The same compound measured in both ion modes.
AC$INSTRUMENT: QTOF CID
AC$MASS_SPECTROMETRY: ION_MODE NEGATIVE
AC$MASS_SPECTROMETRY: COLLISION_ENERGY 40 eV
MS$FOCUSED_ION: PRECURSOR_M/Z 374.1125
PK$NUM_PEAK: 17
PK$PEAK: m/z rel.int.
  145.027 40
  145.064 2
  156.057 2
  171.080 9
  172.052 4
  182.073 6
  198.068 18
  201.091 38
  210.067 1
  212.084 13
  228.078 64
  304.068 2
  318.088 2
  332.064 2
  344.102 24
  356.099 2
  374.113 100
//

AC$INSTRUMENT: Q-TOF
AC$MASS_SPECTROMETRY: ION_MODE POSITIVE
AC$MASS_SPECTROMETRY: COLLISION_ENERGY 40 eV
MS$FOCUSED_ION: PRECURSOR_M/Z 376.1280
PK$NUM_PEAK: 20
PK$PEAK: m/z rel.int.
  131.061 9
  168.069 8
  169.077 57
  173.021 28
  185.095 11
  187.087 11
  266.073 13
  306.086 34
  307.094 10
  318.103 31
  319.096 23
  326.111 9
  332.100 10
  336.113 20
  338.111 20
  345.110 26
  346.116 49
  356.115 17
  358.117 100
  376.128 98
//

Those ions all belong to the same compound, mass 375.1198 from 374.1125 as [M-H]-, 375.1207 from 376.1280 as [M+H]+.
Formula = C19H16F3N3O2
Fragments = from the [M+H]+ precursor, 358.117 C19H15F3N3O+; 346.116 C18H15F3N3O+; 318.103 C19H13FN3O+; 306.086 C15H11F3N3O+; 173.021 C8H4F3O+
Smiles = O=C(Nc1ccc2[nH]c(C3CCCO3)nc2c1)c1ccccc1C(F)(F)F
